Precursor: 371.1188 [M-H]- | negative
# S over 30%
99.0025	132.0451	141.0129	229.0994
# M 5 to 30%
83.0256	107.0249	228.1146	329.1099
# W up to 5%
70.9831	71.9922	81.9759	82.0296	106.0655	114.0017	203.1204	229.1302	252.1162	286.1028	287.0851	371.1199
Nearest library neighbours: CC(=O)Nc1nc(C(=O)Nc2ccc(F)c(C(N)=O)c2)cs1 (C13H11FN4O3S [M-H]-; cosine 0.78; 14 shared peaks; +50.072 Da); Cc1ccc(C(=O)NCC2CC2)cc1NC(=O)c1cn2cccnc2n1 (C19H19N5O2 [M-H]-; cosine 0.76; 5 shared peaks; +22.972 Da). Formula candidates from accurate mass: C18H20N4O3S (+1.2 ppm), C10H19ClF2N8O3 (+6.5 ppm), C15H24N4O3S2 (-7.8 ppm), C21H22FO3P (-8.0 ppm), C14H22ClN6O2P (+8.2 ppm); 110 CHNOPSFCl formulas within 10 ppm. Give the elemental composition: C18H20N4O3S. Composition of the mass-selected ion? C18H19N4O3S-. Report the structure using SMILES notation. C(C)(=O)Nc1nc(C(=O)Nc2cc(C(=O)NCC3CC3)ccc2C)cs1. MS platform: Bruker timsTOF Pro 2. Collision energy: 40 eV. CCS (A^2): 201.2.
